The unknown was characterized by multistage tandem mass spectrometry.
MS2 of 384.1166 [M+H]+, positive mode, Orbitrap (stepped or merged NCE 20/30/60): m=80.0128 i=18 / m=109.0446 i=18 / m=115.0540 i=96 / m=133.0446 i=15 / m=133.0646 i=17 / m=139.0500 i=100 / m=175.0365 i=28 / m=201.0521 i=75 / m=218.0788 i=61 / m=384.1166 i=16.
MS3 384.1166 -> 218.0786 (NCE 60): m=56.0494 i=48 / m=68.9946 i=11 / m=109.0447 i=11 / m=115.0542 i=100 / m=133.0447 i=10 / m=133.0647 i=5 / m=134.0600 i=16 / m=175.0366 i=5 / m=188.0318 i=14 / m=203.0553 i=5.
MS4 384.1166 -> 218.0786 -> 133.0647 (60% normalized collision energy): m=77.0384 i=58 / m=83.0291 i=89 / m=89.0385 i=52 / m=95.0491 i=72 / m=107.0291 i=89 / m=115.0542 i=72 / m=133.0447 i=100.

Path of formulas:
C17H17F3N3O4+ -(C7H6N2O3)-> C10H11F3NO+ -(CH2F3N)-> C9H9O+
{"formula": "C17H16F3N3O4", "smiles": "C1CC1(NC(=O)Cn1cc(C(=O)OC)cn1)c1ccc(OC(F)(F)F)cc1"}
